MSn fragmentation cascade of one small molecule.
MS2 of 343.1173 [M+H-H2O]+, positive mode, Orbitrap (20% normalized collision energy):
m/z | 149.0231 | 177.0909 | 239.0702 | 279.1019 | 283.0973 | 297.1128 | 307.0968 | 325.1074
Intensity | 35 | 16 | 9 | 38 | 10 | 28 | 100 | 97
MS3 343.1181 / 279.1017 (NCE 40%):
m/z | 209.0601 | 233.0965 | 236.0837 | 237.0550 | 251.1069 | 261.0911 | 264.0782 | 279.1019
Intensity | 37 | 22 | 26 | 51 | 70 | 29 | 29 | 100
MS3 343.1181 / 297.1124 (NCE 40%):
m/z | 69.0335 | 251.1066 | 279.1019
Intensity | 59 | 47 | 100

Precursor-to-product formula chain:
C19H19O6+, minus CH4O3 gives C18H15O3+
C19H19O6+, minus CH2O2 gives C18H17O4+
Give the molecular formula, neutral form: C19H20O7. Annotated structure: CC1CC(=O)C2C(O)(C1)CC(O)C13OC21C(=O)c1cccc(O)c1C3O.
